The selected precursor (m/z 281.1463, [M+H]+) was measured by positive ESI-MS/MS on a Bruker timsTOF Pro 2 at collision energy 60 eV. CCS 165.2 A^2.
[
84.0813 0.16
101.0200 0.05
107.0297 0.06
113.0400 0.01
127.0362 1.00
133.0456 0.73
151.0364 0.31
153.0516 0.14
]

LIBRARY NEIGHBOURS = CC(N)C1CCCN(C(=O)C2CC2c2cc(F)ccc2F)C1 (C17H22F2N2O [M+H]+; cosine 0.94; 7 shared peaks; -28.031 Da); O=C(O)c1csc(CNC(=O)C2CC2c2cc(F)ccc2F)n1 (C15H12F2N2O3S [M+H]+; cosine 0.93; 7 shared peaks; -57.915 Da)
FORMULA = C15H18F2N2O
FRAGMENTS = 151.0364 C9H5F2+, 127.0362 C7H5F2+, 84.0813 C5H10N+
DIAGNOSTIC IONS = 84.0813 = tetrahydropyridinium (piperidine type)
GROUPS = amide; primary amine; benzene ring; piperidine; aryl fluoride
SMILES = NC1CCCN(C(=O)C2CC2c2cc(F)ccc2F)C1
